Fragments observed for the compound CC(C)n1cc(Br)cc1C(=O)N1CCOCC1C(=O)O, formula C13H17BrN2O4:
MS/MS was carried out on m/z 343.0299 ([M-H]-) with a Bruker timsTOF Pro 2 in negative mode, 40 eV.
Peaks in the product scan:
78.920	3	Br-
143.946	100	C4H3BrN-
185.993	7	C7H9BrN-
229.983	7
Ion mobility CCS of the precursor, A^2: 170.2
